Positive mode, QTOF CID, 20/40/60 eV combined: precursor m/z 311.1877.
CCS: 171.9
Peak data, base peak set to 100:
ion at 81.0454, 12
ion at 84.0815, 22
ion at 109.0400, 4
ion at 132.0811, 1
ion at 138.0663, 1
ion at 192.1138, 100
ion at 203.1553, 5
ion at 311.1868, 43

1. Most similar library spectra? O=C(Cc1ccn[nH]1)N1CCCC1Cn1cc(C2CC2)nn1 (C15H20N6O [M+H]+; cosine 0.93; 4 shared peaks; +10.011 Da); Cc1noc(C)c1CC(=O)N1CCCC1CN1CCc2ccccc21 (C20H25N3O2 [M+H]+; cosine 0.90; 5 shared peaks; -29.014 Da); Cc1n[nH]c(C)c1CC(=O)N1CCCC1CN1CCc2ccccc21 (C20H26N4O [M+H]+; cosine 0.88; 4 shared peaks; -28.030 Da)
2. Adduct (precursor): [M+H]+
3. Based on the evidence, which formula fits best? C18H22N4O
4. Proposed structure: O=C(Cc1ccn[nH]1)N1CCCC1CN1CCc2ccccc21
5. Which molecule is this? 1-{2-[(2,3-dihydro-1H-indol-1-yl)methyl]pyrrolidin-1-yl}-2-(1H-pyrazol-5-yl)ethan-1-one
